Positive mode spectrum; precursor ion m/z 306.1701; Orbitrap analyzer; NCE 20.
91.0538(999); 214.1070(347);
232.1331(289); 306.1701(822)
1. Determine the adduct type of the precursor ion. [M+H]+
2. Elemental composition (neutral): C17H23NO4
3. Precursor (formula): C17H24NO4+
4. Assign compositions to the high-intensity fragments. 232.1331 C14H18NO2+; 214.1070 C10H16NO4+; 91.0538 C7H7+
5. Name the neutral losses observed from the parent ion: C7H8 (toluene) to 214.1070
6. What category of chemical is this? Organic acids and derivatives / Carboxylic acids and derivatives
7. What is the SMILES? CCOC(=O)C1CCC(C(=O)OCC)N1Cc1ccccc1
